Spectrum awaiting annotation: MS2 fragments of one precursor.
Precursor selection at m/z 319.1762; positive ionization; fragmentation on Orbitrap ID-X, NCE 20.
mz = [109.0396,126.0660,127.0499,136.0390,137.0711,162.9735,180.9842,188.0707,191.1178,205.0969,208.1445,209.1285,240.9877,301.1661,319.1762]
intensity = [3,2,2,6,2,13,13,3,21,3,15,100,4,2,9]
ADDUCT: [M+H]+
FORMULA: C16H22N4O3
SMILES: Cc1cc(C(=O)NC2CCC(=O)NC2=O)nn1C1CCCCC1
